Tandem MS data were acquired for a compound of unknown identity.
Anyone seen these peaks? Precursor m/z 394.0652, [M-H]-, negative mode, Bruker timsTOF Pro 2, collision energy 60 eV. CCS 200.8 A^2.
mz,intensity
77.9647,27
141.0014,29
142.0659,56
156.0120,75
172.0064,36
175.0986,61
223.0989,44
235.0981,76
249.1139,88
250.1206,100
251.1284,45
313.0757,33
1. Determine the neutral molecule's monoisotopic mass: 395.0722
2. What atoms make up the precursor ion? C15H16N5O4S2-
3. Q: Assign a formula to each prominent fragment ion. 313.0757 C15H13N4O2S-; 175.0986 C9H11N4-; 156.0120 C6H6NO2S-
4. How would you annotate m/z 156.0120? C6H6NO2S-
5. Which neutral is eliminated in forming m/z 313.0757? H3NO2S
6. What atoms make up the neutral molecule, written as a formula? C15H17N5O4S2
7. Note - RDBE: 10
8. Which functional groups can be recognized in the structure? sulfonamide; benzene ring; pyridine
9. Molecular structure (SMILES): CC(C)c1nnc2ccc(NS(=O)(=O)c3ccc(S(N)(=O)=O)cc3)cn12
10. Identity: N1-[3-(propan-2-yl)-[1,2,4]triazolo[4,3-a]pyridin-6-yl]benzene-1,4-disulfonamide
